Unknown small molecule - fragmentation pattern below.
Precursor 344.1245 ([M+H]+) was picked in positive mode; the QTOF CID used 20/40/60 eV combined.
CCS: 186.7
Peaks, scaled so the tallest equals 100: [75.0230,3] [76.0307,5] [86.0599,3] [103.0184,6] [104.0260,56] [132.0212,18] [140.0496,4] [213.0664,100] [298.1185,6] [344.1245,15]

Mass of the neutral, [M+H]+ basis: 344.1245 - 1.0073 = 343.1172 Da
Against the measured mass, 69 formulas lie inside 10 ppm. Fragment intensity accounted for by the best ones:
C10H17N9O3S -0.8 ppm, 100%
C17H17N3O5 +1.2 ppm, 100%
C11H18N7O4P +4.2 ppm, 100%
C10H14FN9O4 +5.7 ppm, 100%
Fragment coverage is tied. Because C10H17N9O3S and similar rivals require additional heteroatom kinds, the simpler C17H17N3O5 is chosen (+1.2 ppm; RDBE 11).
Major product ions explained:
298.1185 C16H16N3O3+, loss of formic acid (or H2O + CO) (CH2O2)
213.0664 C12H9N2O2+, loss of C5H9NO3
140.0496 C10H6N+, loss of C7H12N2O5
103.0184 C7H3O+, loss of C10H15N3O4
76.0307 C6H4+, loss of C11H14N3O5
In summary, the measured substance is O=C(O)C1CN(C(=O)c2ccc(-c3nc(C4CC4)no3)cc2)CCO1, of composition C17H17N3O5.
